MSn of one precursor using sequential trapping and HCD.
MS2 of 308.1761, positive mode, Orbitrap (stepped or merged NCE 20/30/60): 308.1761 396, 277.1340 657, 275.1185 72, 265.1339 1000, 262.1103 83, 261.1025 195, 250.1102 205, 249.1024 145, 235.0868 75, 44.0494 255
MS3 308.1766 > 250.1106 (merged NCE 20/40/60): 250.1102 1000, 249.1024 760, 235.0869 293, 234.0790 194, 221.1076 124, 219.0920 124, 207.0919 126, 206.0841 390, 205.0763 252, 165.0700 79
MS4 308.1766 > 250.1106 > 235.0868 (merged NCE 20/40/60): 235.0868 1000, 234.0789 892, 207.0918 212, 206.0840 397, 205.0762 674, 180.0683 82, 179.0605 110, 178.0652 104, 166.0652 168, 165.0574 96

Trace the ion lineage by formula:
C19H22N3O+ -(C3H8N)-> C16H14N2O+ -(CH3)-> C15H11N2O+
{"adduct": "[M+H]+", "formula": "C19H21N3O", "name": "Alcaftadine", "smiles": "CN1CCC(=C2c3ccccc3CCn3c(C=O)cnc32)CC1"}
